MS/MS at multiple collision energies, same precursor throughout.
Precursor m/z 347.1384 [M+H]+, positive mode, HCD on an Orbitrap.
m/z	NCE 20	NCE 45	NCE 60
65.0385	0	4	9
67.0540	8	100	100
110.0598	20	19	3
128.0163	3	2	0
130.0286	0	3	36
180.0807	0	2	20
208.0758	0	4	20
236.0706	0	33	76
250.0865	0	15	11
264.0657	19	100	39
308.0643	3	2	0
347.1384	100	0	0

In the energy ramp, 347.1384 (C21H19N2O3+) starts as the base peak and 67.0540 (C5H7+) ends as it.
Question: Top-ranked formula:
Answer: C21H18N2O3
Question: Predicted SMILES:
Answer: Cc1cc(N2C(=O)c3ccccc3C2=O)ccc1C(=O)N1CC=CCC1
